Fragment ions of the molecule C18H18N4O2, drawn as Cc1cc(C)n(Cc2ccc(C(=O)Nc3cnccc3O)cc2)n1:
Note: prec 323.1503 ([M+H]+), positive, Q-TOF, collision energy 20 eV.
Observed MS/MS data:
+++ (above 30% of base peak) | 213.1029 [C13H13N2O+] / 227.0824 [C13H11N2O2+] / 323.1511 [C18H19N4O2+]
++ (5-30%) | 185.1082 [C12H13N2+] / 199.0871 [C12H11N2O+] / 305.1404 [C18H17N4O+]
+ (below 5%) | 107.0609 [C6H7N2+]
